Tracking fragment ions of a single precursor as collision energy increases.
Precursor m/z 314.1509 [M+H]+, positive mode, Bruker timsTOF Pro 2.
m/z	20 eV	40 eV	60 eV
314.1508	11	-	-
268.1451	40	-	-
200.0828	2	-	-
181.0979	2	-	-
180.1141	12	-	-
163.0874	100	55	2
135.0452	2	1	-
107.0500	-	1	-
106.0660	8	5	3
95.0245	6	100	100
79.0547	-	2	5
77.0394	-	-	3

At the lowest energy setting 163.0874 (C9H11N2O+) is the base peak; at the highest, 95.0245 (C4H3N2O+) is.
Which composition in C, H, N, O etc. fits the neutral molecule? C17H19N3O3. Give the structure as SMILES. O=C(NC(C(=O)O)c1ccccc1)c1ccn(C2CCCC2)n1.
